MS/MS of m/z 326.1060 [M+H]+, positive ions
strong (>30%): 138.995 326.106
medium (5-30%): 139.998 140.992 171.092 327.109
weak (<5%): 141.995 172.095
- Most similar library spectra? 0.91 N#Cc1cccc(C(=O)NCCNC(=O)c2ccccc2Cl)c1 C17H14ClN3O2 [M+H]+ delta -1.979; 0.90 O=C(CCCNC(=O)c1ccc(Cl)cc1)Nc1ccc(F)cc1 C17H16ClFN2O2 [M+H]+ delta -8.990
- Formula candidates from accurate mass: C18H16ClN3O (+1.6 ppm), C13H21F2NO2S2 (+1.7 ppm), C13H13F6N3 (-8.1 ppm); 58 CHNOPSFCl formulas within 10 ppm
- What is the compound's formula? C18H16ClN3O
- What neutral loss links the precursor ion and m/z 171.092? C7H6ClNO
- Present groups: amide, benzene ring, pyrazole, aryl chloride
- Report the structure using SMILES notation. O=C(NCCc1cnn(-c2ccccc2)c1)c1ccccc1Cl
- Instrument: Bruker timsTOF Pro 2
- CE: 20 eV
- CCS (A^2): 173.3
